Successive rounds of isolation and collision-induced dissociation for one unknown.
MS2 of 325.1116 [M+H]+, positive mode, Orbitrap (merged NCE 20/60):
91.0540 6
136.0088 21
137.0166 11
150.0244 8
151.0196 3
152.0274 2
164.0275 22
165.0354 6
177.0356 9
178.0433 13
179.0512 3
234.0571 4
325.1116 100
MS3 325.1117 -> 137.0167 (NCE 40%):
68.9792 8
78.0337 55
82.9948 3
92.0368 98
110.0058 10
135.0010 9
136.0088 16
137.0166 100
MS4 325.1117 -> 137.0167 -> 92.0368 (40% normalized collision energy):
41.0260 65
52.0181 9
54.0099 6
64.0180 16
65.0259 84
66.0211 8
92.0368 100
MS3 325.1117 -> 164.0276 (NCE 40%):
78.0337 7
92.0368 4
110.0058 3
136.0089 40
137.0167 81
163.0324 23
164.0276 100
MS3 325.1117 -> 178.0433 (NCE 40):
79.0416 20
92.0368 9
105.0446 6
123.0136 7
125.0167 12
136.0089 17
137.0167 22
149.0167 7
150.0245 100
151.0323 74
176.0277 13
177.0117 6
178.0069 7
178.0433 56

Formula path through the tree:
C17H17N4OS+ -(C11H12N2O)-> C6H5N2S+ -(CHS)-> C5H4N2+
C17H17N4OS+ -(C10H11NO)-> C7H6N3S+
C17H17N4OS+ -(C9H9NO)-> C8H8N3S+
Q: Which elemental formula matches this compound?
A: C17H16N4OS
Q: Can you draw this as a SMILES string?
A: O=C1CN(c2nc3cnccc3s2)CCN1Cc1ccccc1
